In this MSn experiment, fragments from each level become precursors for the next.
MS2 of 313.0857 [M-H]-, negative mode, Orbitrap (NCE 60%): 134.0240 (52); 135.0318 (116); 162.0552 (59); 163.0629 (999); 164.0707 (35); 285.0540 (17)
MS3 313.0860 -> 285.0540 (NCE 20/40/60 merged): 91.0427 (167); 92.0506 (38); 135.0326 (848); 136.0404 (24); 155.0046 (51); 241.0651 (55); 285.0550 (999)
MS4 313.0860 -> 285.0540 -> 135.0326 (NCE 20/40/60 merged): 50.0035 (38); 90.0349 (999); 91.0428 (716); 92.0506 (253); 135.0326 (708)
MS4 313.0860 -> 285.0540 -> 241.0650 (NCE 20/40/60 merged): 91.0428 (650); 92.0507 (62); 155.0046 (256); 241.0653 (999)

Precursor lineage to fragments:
C13H17N2O5S- -(C2H4)-> C11H13N2O5S- -(C4H8NO3S)-> C7H5NO2-
C13H17N2O5S- -(C2H4)-> C11H13N2O5S- -(CO2)-> C10H13N2O3S-
Proposed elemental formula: C13H18N2O5S
What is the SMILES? O=S(=O)(Nc1ccc(C(=O)OCC)cc1)N1CCOCC1
